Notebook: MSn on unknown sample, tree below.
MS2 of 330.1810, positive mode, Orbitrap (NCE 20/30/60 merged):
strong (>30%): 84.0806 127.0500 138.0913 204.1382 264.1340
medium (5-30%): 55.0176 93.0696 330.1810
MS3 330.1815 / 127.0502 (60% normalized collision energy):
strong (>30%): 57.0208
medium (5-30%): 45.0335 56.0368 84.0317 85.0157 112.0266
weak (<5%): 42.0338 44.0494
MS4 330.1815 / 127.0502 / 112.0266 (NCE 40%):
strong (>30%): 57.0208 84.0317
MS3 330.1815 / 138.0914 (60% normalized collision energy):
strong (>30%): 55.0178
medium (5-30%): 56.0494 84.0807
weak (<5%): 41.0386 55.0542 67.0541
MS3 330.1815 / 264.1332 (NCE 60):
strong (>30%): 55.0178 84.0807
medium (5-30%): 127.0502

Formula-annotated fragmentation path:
C18H24N3O3+, minus C13H17NO gives C5H7N2O2+, minus CH3 gives C4H4N2O2+
C18H24N3O3+, minus C10H12N2O2 gives C8H12NO+
C18H24N3O3+, minus C5H6 gives C13H18N3O3+
Adduct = [M+H]+
Formula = C18H23N3O3
Name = 2-[(1-{bicyclo[2.2.1]hept-5-ene-2-carbonyl}piperidin-4-yl)oxy]-5-methoxypyrimidine
Smiles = COc1cnc(OC2CCN(C(=O)C3CC4C=CC3C4)CC2)nc1
